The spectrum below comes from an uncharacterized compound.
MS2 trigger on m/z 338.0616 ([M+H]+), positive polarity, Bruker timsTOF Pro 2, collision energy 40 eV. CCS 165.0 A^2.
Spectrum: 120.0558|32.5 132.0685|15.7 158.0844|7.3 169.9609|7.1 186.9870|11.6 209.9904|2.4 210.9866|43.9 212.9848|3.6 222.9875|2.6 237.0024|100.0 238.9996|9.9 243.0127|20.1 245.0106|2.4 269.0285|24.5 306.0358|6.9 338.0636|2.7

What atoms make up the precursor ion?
C13H17BrN5O+
What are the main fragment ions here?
269.0285 C11H14BrN2O+; 243.0127 C9H12BrN2O+; 237.0024 C10H10BrN2+; 210.9866 C8H8BrN2+; 186.9870 C6H8BrN2+; 158.0844 C10H10N2+; 132.0685 C8H8N2+; 120.0558 C6H6N3+
What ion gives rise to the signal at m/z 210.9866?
C8H8BrN2+
Fragment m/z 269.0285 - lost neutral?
C2H3N3
Give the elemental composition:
C13H16BrN5O
Which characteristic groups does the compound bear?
methoxy, aniline nitrogen, pyridine, pyrrolidine, aryl bromide
Structure, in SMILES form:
COC1CC(c2ncn[nH]2)N(c2ccc(Br)c(C)n2)C1
